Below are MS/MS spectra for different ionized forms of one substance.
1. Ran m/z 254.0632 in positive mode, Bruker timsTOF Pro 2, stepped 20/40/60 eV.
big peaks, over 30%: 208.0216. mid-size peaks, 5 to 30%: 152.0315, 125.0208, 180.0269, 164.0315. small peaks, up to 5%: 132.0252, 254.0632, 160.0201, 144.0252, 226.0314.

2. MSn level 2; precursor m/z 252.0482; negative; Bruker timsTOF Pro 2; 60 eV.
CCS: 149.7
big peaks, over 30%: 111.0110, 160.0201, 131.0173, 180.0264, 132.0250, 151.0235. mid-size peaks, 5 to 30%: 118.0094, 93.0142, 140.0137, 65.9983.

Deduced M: 253.0559 from 254.0632 as [M+H]+; 253.0555 from 252.0482 as [M-H]-.
{"formula": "C12H9F2NO3", "fragments": "from the [M-H]- precursor, 180.0264 C9H4F2NO-, 160.0201 C9H3FNO-, 140.0137 C9H2NO-, 132.0250 C8H3FN-, 131.0173 C8H2FN-", "smiles": "CCOC(=O)c1cnc2c(F)cc(F)cc2c1O"}
